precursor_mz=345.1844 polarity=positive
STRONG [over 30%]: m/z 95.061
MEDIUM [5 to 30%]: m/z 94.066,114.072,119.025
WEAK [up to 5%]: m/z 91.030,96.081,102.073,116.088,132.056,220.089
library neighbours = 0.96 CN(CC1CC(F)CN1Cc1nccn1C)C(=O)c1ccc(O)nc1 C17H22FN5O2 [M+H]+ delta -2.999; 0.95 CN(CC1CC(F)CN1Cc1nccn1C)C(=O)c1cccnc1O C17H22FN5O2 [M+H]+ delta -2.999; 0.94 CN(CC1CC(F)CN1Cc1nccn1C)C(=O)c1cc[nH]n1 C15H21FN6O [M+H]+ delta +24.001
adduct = [M+H]+
formula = C17H21FN6O
fragments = 119.025 C6H3N2O+, 114.072 C6H9FN+, 102.073 C5H9FN+
smiles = CN(CC1CC(F)CN1Cc1nccn1C)C(=O)c1c[nH]c(C#N)c1
instrument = Bruker timsTOF Pro 2
collision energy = 60 eV
ccs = 180.5
